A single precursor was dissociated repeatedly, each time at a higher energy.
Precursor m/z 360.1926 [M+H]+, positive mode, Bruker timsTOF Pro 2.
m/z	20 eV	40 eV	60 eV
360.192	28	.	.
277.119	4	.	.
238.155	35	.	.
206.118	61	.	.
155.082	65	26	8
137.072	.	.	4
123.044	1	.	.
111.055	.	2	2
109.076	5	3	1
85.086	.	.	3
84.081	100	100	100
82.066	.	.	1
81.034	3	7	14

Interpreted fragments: 238.155 C12H20N3O2+, 206.118 C12H16NO2+, 155.082 C7H11N2O2+, 84.081 C5H10N+, 81.034 C5H5O+. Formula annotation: C19H25N3O4. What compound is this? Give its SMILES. C1COCCC1c1nnc(C2CCCCN2C(=O)CCc2ccco2)o1.
